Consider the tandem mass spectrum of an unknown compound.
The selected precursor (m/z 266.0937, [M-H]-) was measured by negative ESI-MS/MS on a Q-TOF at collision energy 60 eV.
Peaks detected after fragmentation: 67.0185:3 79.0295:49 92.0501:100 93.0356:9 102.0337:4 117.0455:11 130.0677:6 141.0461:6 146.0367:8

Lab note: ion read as [M-H]-, so M = 266.0937 + 1.0073 = 267.1010 Da.
Of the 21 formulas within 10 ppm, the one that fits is C15H13N3O2 (+0.7 ppm, RDBE 11).
Going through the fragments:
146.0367 C7H4N3O-, loss of C8H8O
141.0461 C9H5N2-, loss of C6H7NO2
79.0295 C4H3N2-, loss of C11H9NO2
67.0185 C4H3O-, loss of C11H9N3O
Fragment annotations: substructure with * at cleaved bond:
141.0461 *c1cnn(-c2ccccc2)c1*
79.0295 *c1c(C)cnn1*
67.0185 *c1ccoc1
So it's Cc1cnn(-c2ccccc2)c1NC(=O)c1ccoc1, which fits C15H13N3O2.
